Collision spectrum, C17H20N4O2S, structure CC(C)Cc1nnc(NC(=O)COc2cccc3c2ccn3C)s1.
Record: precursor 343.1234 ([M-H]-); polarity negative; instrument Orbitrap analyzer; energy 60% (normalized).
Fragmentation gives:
41.0143 4
41.9983 11 CNO-
57.9754 7
72.9863 3
82.0171 11
131.0377 38 C8H5NO-
146.0612 100 C9H8NO-
155.0499 3
160.0770 3 C10H10NO-
170.0725 62
171.0326 2 C10H5NO2-
228.0781 31
